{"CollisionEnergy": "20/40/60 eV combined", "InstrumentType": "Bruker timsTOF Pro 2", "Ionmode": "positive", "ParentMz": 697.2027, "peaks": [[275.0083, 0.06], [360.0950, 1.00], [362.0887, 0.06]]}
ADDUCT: [2M+Na]+
FORMULA: C16H17F2N3OS
FRAGMENTS: 360.0950 C16H17F2N3NaOS+
